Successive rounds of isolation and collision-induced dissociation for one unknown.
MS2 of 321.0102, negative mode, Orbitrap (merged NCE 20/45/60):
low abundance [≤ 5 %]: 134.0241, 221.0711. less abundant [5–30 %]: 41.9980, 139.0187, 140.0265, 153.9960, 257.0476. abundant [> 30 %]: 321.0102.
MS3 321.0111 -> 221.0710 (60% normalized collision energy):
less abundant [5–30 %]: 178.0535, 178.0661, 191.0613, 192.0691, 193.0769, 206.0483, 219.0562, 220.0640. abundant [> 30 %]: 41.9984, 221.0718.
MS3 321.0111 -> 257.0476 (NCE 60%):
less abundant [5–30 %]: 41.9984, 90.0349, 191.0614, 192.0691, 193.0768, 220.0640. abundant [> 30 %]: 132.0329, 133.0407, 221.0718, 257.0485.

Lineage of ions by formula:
C14H10ClN2O3S- -(ClHO2S)-> C14H9N2O-
C14H10ClN2O3S- -(O2S)-> C14H10ClN2O-
ADDUCT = [M-H]-
FORMULA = C14H11ClN2O3S
SMILES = Cc1ccc(N2C(=O)Nc3ccccc3S2(=O)=O)cc1Cl
